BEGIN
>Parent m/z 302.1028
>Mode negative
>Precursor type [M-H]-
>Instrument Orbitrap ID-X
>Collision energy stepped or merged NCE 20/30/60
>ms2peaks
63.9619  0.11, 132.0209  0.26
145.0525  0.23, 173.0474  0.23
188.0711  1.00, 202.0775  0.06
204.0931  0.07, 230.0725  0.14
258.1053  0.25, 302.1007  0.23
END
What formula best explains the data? C16H17NO5. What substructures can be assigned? ester, methoxy, benzene ring, pyridine. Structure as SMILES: CCOC(=O)c1c(O)cc(=O)n(-c2ccc(OC)cc2)c1C.
